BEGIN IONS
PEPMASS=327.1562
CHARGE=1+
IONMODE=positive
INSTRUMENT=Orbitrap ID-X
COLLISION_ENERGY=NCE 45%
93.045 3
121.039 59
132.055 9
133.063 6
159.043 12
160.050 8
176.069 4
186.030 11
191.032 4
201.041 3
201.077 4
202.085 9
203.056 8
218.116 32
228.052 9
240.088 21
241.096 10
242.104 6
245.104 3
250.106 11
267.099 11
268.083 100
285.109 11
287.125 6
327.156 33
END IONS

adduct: [M+H]+
neutral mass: 326.1491
precursor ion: C16H19N6O2+
fragments: 268.083 C13H10N5O2+; 267.099 C13H11N6O+; 240.088 C12H10N5O+; 218.116 C11H14N4O+; 159.043 C8H5N3O+
formula: C16H18N6O2
rdbe: 11
groups: amide; pyridine
name: 2-[7-(3-CYCLOPROPYL-1,2,4-OXADIAZOL-5-YL)-[1,2,4]TRIAZOLO[4,3-A]PYRIDIN-3-YL]-N-(PROPAN-2-YL)ACETAMIDE
smiles: CC(C)NC(=O)Cc1nnc2cc(-c3nc(C4CC4)no3)ccn12
